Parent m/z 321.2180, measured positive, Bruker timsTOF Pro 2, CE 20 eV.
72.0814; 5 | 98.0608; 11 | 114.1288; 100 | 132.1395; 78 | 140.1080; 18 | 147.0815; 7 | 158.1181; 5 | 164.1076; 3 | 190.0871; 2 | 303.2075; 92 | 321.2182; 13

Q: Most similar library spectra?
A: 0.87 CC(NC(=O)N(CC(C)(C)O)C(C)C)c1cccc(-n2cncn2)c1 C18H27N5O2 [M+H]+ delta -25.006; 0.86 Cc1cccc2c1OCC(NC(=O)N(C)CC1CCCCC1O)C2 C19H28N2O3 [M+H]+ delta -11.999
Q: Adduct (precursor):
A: [M+H]+
Q: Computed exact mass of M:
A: 320.2100
Q: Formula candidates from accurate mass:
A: C18H28N2O3 (+2.3 ppm), C16H30F2N2S (+3.0 ppm), C16H25FN6 (-5.5 ppm); 15 CHNOPSFCl formulas within 10 ppm
Q: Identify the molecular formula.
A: C18H28N2O3
Q: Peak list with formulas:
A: 303.2075 C18H27N2O2+, 132.1395 C7H18NO+, 114.1288 C7H16N+
Q: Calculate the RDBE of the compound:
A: 6
Q: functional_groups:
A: alcohol, urea, benzene ring
Q: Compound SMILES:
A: CC(C)N(CC(C)(C)O)C(=O)NCC1CCOc2ccccc21
